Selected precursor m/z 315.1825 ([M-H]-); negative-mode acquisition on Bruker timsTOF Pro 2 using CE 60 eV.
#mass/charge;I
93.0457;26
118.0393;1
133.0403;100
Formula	C17H24N4O2
Smiles	CC(=O)N1CCCC1C1CCCN1CC(=O)Nc1cccnc1
